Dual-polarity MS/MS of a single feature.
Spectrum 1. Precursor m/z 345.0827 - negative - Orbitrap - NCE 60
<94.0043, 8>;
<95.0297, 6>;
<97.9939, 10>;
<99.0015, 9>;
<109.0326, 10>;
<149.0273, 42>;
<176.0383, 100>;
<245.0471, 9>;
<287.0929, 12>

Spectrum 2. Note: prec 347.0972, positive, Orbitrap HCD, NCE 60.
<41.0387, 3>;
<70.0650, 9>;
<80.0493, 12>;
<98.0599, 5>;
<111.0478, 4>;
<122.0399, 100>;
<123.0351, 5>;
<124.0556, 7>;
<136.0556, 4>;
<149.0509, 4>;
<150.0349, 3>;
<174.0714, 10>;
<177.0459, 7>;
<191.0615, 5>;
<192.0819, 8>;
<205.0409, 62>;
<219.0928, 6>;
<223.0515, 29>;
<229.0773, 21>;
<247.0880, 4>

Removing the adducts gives 346.0900 from 345.0827 as [M-H]-; 346.0899 from 347.0972 as [M+H]+.
Which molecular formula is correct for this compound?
C16H15FN4O2S
MS2 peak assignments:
from the [M+H]+ precursor, 229.0773 C13H10FN2O+; 219.0928 C12H12FN2O+; 205.0409 C10H6FN2O2+; 191.0615 C10H8FN2O+; 177.0459 C9H6FN2O+
Translate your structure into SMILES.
c1(F)ccc(-n2cc(OCCC)c(C(=O)Nc3nccs3)n2)cc1
